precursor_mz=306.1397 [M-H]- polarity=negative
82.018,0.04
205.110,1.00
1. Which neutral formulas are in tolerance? C14H21N5OS (+1.0 ppm), C11H19F6N3 (-4.4 ppm), C11H19F2N5O3 (+4.5 ppm); 22 CHNOPSFCl formulas within 10 ppm
2. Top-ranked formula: C14H21N5OS
3. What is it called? N-[5-(propan-2-yl)-1,3,4-thiadiazol-2-yl]-3-(1,3,5-trimethyl-1H-pyrazol-4-yl)propanamide
4. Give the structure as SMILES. Cc1nn(C)c(C)c1CCC(=O)Nc1nnc(C(C)C)s1
5. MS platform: Bruker timsTOF Pro 2
6. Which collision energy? 40 eV
7. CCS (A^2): 179.6
